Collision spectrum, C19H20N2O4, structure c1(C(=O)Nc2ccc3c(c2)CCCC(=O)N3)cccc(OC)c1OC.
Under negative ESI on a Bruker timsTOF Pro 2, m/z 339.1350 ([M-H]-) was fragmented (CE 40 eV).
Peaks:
201.067|1000 "C11H9N2O2-"
159.056|823 "C9H7N2O-"
157.040|100 "C9H5N2O-"
323.104|89 "C18H15N2O4-"
175.088|59 "C10H11N2O-"
308.082|54 "C17H12N2O4-"
295.109|48 "C17H15N2O3-"
183.056|46 "C11H7N2O-"
265.097|44 "C16H13N2O2-"
339.135|30 "C19H19N2O4-"
173.035|30 "C9H5N2O2-"
77.040|30 "C6H5-"
